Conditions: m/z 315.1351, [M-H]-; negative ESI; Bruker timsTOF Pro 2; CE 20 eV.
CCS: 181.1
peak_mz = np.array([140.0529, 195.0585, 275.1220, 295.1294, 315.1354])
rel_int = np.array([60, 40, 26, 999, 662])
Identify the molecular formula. C15H22F2N2OS. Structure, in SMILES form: CC(C)(C)c1csc(CNC(=O)C2CCC(F)(F)CC2)n1.
